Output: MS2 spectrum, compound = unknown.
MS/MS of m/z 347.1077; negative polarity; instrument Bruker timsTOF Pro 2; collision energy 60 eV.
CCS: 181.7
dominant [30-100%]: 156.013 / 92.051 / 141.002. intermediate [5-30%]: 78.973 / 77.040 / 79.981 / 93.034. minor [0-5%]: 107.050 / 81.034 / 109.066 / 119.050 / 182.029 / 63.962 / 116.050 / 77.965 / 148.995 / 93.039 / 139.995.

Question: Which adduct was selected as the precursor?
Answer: [M-H]-
Question: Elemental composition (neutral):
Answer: C17H20N2O4S
Question: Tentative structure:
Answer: c1ccc(S(=O)(=O)NC(C)C(=O)NC2CCCc3occc32)cc1
Question: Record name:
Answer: (2S)-2-benzenesulfonamido-N-(4,5,6,7-tetrahydro-1-benzofuran-4-yl)propanamide
